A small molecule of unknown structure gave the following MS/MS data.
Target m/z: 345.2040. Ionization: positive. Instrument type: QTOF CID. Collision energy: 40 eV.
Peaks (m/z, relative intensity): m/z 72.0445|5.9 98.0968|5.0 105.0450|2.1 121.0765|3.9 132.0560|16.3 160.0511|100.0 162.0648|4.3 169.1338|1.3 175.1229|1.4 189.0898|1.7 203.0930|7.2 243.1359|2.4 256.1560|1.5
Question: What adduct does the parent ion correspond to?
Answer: [M+H]+
Question: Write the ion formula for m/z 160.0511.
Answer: C8H6N3O+
Question: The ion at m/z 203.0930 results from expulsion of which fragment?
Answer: C7H14N2O
Question: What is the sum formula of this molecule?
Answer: C17H24N6O2
Question: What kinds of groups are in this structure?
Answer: amide, urea, pyridine, piperazine, pyrazole
Question: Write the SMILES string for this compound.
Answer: Cc1[nH]nc2ncc(C(=O)N3CCN(C(=O)N(C)C)CC3(C)C)cc12
